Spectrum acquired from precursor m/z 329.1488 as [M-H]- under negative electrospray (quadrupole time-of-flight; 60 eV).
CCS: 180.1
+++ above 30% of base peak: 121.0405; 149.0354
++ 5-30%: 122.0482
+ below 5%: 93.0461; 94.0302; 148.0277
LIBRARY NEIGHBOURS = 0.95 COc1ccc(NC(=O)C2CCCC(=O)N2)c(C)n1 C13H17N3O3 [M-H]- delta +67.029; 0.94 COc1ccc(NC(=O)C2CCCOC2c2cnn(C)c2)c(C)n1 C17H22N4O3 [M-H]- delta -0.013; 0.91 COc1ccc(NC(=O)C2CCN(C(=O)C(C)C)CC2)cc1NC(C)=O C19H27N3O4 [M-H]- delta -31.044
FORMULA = C16H21F3N2O2
FRAGMENTS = 149.0354 C7H5N2O2-; 122.0482 C6H6N2O-; 121.0405 C6H5N2O-
GROUPS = amide; methoxy; pyridine; trifluoromethyl
SMILES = COc1ccc(NC(=O)CC2CCC(C(F)(F)F)CC2)c(C)n1
